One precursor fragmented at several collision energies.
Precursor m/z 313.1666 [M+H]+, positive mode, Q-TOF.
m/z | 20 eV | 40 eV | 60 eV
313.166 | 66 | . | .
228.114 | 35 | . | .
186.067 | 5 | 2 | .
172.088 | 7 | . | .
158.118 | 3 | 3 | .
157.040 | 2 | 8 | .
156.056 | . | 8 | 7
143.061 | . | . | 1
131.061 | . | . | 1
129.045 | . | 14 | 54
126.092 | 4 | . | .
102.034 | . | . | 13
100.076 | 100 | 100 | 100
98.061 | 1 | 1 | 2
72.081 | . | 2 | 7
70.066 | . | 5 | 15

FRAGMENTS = 228.114 C13H14N3O+; 129.045 C8H5N2+; 100.076 C5H10NO+; 70.066 C4H8N+
FORMULA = C17H20N4O2
SMILES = O=C(c1nccc2cccnc12)N1CC(CN2CCOCC2)C1
NAME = 8-{3-[(morpholin-4-yl)methyl]azetidine-1-carbonyl}-1,7-naphthyridine
